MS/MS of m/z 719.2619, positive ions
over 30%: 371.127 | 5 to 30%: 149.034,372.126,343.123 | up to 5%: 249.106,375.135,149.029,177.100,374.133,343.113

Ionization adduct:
[2M+Na]+
Give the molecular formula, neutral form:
C15H20N6O2S
Annotated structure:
Cc1nc(C2CCCN(C(=O)c3cn(CC(N)=O)nn3)C2)sc1C
Instrument:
Bruker timsTOF Pro 2
Collision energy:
20/40/60 eV combined
